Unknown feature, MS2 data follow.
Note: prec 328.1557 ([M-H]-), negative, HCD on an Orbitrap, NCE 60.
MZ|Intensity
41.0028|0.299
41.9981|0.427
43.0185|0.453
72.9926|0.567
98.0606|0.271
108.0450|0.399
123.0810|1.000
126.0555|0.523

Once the [M-H]- adduct is accounted for, M = 328.1557 + 1.0073 = 329.1630 Da.
formula_candidates=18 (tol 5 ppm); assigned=C16H24FNO5; error=-2.7 ppm; rdbe=5
Consistent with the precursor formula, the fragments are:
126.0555 C6H8NO2-, loss of C10H15FO3
123.0810 C8H11O-, loss of C8H12FNO4
108.0450 C6H6NO-, loss of C10H17FO4
98.0606 C5H8NO-, loss of C11H15FO4
72.9926 C2HO3-, loss of C14H22FNO2
43.0185 C2H3O-, loss of C14H20FNO4
41.9981 CNO-, loss of C15H23FO4; cyanate
41.0028 C2HO-, loss of C14H22FNO4
Structural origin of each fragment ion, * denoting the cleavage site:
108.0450 *C(=O)N1CCC(*)CC1
72.9926 *OC(*)C(=O)O
Identity: (2R,5S)-5-[1-(4-fluorooxane-4-carbonyl)piperidin-4-yl]oxolane-2-carboxylic acid, C16H24FNO5, structure C1CC(F)(C(=O)N2CCC(C3CCC(C(=O)O)O3)CC2)CCO1.
Other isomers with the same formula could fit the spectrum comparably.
